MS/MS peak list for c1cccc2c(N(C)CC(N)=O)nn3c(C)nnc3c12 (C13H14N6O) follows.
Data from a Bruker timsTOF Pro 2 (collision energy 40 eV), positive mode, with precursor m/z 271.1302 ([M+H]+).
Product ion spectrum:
226.109:999[C12H12N5+] 172.088:563 185.082:490[C10H9N4+] 199.098:292 170.072:278 157.075:247 129.045:243 156.069:204 184.075:185 116.050:151 142.053:149 171.082:147 212.094:128[C11H10N5+] 143.061:113 131.063:109
